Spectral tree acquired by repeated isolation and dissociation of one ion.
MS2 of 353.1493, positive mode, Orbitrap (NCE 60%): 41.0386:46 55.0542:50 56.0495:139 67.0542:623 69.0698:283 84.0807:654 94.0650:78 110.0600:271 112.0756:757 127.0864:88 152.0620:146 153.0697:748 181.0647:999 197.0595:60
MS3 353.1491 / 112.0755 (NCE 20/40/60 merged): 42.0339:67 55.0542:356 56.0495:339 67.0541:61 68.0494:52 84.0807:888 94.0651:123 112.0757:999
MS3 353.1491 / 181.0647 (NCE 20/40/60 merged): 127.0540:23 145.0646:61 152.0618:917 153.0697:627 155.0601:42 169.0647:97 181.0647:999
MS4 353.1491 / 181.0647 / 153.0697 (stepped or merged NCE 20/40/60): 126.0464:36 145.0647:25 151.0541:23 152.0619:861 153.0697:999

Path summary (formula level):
C20H21N2O4+, minus C14H11NO3 gives C6H10NO+
C20H21N2O4+, minus C7H12N2O3 gives C13H9O+, minus CO gives C12H9+
Adduct: [M+H]+
Formula: C20H20N2O4
Smiles: NC(=O)C1CCN(C(=O)c2ccccc2-c2ccccc2C(=O)O)CC1
